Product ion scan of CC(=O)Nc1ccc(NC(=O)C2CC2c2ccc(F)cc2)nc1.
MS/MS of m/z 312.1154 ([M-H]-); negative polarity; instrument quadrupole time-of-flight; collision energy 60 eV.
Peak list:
big peaks (>30%): 108.0566 / 133.0459
mid-size peaks (5-30%): 107.0491 / 113.0391 / 134.0400 / 135.0614 / 141.0346 / 161.0404
